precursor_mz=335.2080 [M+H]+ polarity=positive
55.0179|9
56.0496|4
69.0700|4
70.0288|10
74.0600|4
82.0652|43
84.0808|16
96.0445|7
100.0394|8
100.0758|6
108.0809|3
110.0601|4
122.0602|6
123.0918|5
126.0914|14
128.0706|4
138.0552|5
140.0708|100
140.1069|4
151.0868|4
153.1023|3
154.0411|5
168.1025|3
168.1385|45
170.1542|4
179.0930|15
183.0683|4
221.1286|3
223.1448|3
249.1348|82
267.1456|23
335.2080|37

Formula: C17H26N4O3
Rdbe: 7
Groups: amide; alcohol; piperidine
Smiles: O=C(c1cn(C2CCC2O)nn1)N1CCC(OC2CCCC2)CC1
Instrument: Orbitrap ID-X
Collision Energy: 20% (normalized)
